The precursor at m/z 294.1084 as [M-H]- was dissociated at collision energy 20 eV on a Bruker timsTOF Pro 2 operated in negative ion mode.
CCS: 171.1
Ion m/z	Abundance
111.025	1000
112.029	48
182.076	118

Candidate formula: C14H18FN3OS. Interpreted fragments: 182.076 C8H12N3S-, 111.025 C6H4FO-. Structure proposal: CC(C)(C)c1nnc(SCCOc2ccccc2F)[nH]1.
